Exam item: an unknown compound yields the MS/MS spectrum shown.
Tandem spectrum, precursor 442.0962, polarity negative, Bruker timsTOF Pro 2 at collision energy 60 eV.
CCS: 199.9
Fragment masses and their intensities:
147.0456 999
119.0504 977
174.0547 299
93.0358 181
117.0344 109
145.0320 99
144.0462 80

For [M+HCOO]- the neutral molecule weighs 442.0962 - 44.9982 = 397.0980.
167 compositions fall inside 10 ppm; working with C21H19NO5S (-1.0 ppm; RDBE 13).
Major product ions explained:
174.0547 C10H8NO2-, loss of C12H12O5S
147.0456 C9H7O2-, loss of C13H13NO5S
144.0462 C9H6NO-, loss of C13H14O6S
119.0504 C8H7O-, loss of C14H13NO6S
117.0344 C8H5O-, loss of C14H15NO6S
Bond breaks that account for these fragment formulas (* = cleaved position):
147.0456 *c1cc2ccccc2oc1=O
Conclusion: N-benzyl-N-(1,1-dioxo-1lambda6-thiolan-3-yl)-2-oxo-2H-chromene-3-carboxamide, C21H19NO5S, O=C(c1cc2ccccc2oc1=O)N(Cc1ccccc1)C1CCS(=O)(=O)C1.
